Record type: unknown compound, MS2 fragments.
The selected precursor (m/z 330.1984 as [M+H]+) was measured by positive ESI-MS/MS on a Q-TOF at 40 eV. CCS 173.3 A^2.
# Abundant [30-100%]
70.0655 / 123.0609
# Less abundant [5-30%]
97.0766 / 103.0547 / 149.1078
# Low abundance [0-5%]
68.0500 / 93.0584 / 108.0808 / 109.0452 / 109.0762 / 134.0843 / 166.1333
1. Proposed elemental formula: C19H24FN3O
2. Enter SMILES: Cc1n[nH]c(C)c1C1CCCN1C(=O)CC(C)c1ccc(F)cc1
